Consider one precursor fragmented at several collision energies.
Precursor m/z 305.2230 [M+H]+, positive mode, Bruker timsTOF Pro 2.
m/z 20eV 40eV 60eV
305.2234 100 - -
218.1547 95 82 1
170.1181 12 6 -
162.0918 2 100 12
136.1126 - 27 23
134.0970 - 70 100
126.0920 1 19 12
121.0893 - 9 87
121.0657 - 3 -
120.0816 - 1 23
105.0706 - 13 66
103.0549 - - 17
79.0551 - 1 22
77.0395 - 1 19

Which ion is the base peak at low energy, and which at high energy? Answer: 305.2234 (C18H29N2O2+) and 134.0970 (C9H12N+), respectively.
fragments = 218.1547 C14H20NO+; 170.1181 C9H16NO2+; 162.0918 C10H12NO+; 136.1126 C9H14N+; 134.0970 C9H12N+; 126.0920 C7H12NO+; 121.0893 C8H11N+; 120.0816 C8H10N+
formula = C18H28N2O2
smiles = Cc1cc(C)cc(N(C)C(=O)CCCCN2CCOCC2)c1
